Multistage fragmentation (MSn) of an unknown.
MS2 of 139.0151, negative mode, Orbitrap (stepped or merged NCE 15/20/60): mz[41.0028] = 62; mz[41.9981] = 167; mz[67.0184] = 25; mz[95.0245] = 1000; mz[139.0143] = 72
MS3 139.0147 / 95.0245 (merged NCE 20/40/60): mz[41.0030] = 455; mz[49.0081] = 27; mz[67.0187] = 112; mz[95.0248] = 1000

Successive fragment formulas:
C5H3N2O3-, minus CO2 gives C4H3N2O-
Adduct	[M-H]-
Formula	C5H4N2O3
Smiles	O=C(O)c1ccc(=O)[nH]n1
